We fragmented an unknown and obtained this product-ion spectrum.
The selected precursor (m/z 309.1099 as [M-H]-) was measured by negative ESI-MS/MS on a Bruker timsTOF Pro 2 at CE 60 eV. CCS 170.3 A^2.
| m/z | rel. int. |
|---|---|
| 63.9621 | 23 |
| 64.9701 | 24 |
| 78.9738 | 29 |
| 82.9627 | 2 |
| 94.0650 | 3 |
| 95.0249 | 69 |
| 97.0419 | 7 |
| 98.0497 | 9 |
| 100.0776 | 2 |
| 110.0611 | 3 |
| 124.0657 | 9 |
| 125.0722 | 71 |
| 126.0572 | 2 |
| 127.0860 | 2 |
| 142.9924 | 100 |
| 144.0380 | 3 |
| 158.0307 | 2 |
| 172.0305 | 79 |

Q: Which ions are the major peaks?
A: 172.0305 C6H8N2O2S-; 142.9924 C4H3N2O2S-; 125.0722 C6H9N2O-; 95.0249 C4H3N2O-; 78.9738 HNO2S-
Q: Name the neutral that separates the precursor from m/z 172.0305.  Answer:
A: C6H11F2O
Q: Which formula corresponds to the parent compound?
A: C12H20F2N2O3S
Q: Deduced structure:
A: CCN1CC(NS(=O)(=O)CC2CCCC2(F)F)CC1=O
Q: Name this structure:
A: 1-(2,2-difluorocyclopentyl)-N-(1-ethyl-5-oxopyrrolidin-3-yl)methanesulfonamide
